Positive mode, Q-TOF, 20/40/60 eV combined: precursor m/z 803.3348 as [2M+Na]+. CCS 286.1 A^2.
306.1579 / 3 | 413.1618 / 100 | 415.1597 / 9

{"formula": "C19H26N4O3S", "smiles": "N(Cc1ccc(C(C)C)cc1)C(=O)C1c2cnn(C)c2CCN1S(C)(=O)=O"}
